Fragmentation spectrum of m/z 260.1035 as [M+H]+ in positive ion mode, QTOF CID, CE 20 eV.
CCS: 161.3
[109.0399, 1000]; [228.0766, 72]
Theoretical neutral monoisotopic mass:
259.0957
Which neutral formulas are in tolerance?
C7H19Cl2N5O (-1.7 ppm), C13H13N3O3 (+2.1 ppm), C11H15F2N3S (+2.9 ppm), C11H18NO4P (-4.3 ppm); 21 CHNOPSFCl formulas within 10 ppm
State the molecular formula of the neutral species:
C13H13N3O3
Main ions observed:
228.0766 C12H10N3O2+, 109.0399 C5H5N2O+
What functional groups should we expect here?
ester, amide, methoxy, benzene ring, pyrazole
Molecular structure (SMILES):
COC(=O)c1cccc(NC(=O)c2cc(C)n[nH]2)c1
